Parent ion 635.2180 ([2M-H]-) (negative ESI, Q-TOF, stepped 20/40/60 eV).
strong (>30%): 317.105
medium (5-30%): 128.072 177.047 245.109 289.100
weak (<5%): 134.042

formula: C15H15FN4O3
fragments: 317.105 C15H14FN4O3-; 128.072 C6H10NO2-
smiles: CC1(C(=O)O)CCN(C(=O)c2cn(-c3ccc(F)cc3)nn2)C1
